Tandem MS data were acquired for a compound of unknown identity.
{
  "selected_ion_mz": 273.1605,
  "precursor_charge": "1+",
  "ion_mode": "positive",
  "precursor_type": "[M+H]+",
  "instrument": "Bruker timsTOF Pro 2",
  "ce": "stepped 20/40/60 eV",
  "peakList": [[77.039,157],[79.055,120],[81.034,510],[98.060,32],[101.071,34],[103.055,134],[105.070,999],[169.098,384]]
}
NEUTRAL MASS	272.1525
DIAGNOSTIC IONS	77.039 = phenyl
FORMULA	C16H20N2O2
RDBE	8
SMILES	CC(c1ccccc1)N(C)CC(=O)NCc1ccco1
